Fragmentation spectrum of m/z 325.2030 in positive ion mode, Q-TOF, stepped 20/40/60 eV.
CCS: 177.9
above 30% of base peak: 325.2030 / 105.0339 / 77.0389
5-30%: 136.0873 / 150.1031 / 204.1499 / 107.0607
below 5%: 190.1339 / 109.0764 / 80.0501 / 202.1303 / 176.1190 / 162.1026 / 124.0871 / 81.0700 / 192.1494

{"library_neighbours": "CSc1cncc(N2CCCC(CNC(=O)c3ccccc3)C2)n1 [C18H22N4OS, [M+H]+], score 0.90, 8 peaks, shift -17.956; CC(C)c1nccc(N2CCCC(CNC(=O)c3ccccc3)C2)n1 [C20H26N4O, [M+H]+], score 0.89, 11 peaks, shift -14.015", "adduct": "[M+H]+", "formula": "C19H24N4O", "precursor_ion": "C19H25N4O+", "diagnostic_ions": "105.0339 = benzoyl, 77.0389 = phenyl", "rdbe": "10", "smiles": "Cc1cnc(C)c(N2CCCC(CNC(=O)c3ccccc3)C2)n1"}
